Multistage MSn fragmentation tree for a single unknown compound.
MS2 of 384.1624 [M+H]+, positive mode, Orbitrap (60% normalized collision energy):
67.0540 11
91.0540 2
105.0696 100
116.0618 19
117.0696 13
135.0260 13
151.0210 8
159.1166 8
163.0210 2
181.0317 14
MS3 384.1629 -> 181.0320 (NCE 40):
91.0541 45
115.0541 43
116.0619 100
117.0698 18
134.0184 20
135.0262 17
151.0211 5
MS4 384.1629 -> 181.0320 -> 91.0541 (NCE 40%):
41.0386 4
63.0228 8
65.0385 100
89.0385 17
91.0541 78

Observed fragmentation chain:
C22H26NO3S+ -(C13H17NO)-> C9H9O2S+ -(C2H2O2S)-> C7H7+
{"formula": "C22H25NO3S", "smiles": "Cc1cccc(C2(NC(=O)C3CCS(=O)(=O)c4ccccc43)CCCC2)c1"}
